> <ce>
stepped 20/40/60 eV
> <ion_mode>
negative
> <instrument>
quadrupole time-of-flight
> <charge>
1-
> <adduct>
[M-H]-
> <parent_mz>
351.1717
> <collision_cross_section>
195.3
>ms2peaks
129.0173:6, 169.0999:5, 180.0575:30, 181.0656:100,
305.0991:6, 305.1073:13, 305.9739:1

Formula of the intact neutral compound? C21H24N2O3
Parent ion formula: C21H23N2O3-
Determine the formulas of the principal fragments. 305.1073 C19H15NO3-, 181.0656 C13H9O-, 180.0575 C13H8O-, 169.0999 C8H13N2O2-
SMILES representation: CC(NC(=O)C1c2ccccc2Oc2ccccc21)C(=O)NC(C)(C)C
Name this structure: N-tert-butyl-2-[(9H-xanthen-9-yl)formamido]propanamide
